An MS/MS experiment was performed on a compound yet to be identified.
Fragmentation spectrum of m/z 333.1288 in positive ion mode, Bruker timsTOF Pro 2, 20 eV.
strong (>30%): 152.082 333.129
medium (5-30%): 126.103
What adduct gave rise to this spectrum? [M+H]+
Monoisotopic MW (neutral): 332.1209
Note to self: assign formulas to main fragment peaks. 126.103 C6H12N3+
Suggest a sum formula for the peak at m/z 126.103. C6H12N3+
Based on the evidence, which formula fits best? C12H15F3N6O2
Rings/DBs: 7
Structure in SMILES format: CCc1cc(NC(=O)NC(C)c2nc(C(F)(F)F)no2)n(C)n1
